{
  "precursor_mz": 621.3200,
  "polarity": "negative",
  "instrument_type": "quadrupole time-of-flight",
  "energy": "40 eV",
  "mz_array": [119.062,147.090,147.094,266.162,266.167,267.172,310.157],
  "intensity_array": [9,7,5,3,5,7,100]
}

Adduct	[2M-H]-
Formula	C18H21N3O2
Name	2-[(3-methyl-4-phenylpiperazin-1-yl)methyl]pyridine-3-carboxylic acid
Smiles	CC1CN(Cc2ncccc2C(=O)O)CCN1c1ccccc1
